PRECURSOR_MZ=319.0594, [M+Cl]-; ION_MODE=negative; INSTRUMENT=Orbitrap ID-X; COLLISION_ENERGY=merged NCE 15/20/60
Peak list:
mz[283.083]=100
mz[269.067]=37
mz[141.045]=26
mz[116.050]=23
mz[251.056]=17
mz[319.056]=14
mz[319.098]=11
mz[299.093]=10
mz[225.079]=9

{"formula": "C14H12N4O3", "smiles": "c1n[nH]c(C(=O)OC)c1NC(=O)c1ccc2cc[nH]c2c1"}
